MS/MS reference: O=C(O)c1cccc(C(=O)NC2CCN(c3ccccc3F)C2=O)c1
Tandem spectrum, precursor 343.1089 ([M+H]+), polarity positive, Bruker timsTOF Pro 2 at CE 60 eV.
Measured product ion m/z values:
#1 75.0230   6 [C6H3+]
#2 93.0330   10 [C6H5O+]
#3 95.0298   21 [C6H4F+]
#4 101.0393   3
#5 102.0344   5 [C7H4N+]
#6 110.0416   4 [C6H5FN+]
#7 121.0285   100 [C7H5O2+]
#8 122.0401   31 [C7H5FN+]
#9 124.0546   13
#10 130.0661   4
#11 135.0422   3
#12 135.0477   13 [C8H6FN+]
#13 148.0402   7
#14 149.0232   46 [C8H5O3+]
#15 150.0719   10 [C9H9FN+]
#16 178.0660   5
Collision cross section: 181.4
